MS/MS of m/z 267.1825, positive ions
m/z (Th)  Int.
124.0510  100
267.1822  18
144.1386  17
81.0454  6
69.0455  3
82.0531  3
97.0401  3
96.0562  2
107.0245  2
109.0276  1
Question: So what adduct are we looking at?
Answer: [M+H]+
Question: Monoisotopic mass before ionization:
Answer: 266.1743
Question: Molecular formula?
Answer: C13H22N4O2
Question: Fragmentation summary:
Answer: 144.1386 C8H18NO+; 124.0510 C5H6N3O+; 82.0531 C4H6N2+; 81.0454 C4H5N2+; 69.0455 C3H5N2+
Question: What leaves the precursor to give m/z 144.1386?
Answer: C5H5N3O
Question: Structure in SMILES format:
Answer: C1COCC(CC(C)C)N1C(=O)Nc1cnn(C)c1
Question: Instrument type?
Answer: Bruker timsTOF Pro 2
Question: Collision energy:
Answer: stepped 20/40/60 eV
Question: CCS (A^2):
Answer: 172.1
